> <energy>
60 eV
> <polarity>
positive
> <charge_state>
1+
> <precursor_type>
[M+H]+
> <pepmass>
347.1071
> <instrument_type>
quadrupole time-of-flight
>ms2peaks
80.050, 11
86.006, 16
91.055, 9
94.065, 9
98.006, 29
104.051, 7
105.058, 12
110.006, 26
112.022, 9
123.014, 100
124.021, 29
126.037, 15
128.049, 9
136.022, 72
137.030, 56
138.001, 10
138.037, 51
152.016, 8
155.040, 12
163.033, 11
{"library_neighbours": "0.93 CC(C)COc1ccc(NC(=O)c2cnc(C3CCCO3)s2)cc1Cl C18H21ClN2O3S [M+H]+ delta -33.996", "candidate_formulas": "C11H24Cl2N4O2S (+0.4 ppm), C17H18N2O4S (+3.2 ppm), C12H24FO6PS (-4.9 ppm), C19H16F2O4 (-5.3 ppm), C16H17F3O5 (-8.6 ppm); 93 CHNOPSFCl formulas within 10 ppm", "formula": "C17H18N2O4S", "precursor_ion": "C17H19N2O4S+", "fragments": "138.037 C7H8NS+, 137.030 C7H7NS+, 136.022 C7H6NS+, 123.014 C6H5NS+, 98.006 C4H4NS+", "smiles": "O=C(NC(Cc1ccccc1)C(=O)O)c1cnc(C2CCCO2)s1"}
